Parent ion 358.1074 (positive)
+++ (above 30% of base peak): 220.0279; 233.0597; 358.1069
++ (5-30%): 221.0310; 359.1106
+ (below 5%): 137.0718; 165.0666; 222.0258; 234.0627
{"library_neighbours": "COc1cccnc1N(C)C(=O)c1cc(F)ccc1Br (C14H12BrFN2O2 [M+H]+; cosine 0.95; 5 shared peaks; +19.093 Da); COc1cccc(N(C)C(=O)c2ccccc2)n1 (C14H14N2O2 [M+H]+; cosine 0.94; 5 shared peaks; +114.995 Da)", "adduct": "[M+H]+", "neutral_mass": "357.0993", "formula": "C17H16ClN5O2", "fragments": "220.0279 C10H7ClN3O+", "rdbe": "12", "smiles": "COc1cccnc1N(C)C(=O)c1nn(-c2cccc(Cl)c2)nc1C", "instrument": "Bruker timsTOF Pro 2", "collision_energy": "20 eV", "ccs": "186.3"}
